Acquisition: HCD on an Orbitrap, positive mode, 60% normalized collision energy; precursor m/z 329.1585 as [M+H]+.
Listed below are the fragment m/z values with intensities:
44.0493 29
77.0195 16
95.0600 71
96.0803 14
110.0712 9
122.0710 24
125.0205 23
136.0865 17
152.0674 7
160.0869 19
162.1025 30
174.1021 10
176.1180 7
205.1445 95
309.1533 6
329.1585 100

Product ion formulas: 205.1445 C11H17N4+, 162.1025 C9H12N3+, 160.0869 C9H10N3+, 136.0865 C7H10N3+, 125.0205 C4H4F3O+, 122.0710 C6H8N3+, 95.0600 C5H7N2+, 44.0493 C2H6N+. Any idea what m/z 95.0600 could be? C5H7N2+. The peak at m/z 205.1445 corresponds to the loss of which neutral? C4H3F3O. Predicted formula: C15H19F3N4O. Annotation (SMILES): Cc1cc(N2CC3CN(C(=O)CCC(F)(F)F)CC3C2)ncn1.
